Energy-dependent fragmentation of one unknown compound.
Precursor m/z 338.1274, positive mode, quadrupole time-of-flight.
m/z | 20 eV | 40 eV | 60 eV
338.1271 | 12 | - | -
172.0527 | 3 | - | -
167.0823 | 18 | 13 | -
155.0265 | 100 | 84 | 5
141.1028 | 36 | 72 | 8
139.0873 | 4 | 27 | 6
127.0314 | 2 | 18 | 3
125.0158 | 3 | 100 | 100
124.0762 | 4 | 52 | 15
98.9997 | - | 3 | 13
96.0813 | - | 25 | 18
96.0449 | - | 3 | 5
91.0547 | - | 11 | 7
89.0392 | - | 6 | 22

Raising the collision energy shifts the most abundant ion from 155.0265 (C8H8ClO+) to 125.0158 (C7H6Cl+).
1. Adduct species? [M+H]+
2. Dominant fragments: 167.0823 C8H11N2O2+, 155.0265 C8H8ClO+, 141.1028 C7H13N2O+, 139.0873 C7H11N2O+, 127.0314 C7H8Cl+, 125.0158 C7H6Cl+, 124.0762 C7H10NO+, 98.9997 C5H4Cl+
3. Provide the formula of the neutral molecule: C16H20ClN3O3
4. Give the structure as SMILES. COc1ccc(Cl)cc1CNC(=O)N1CCCC2C(=O)NCC21
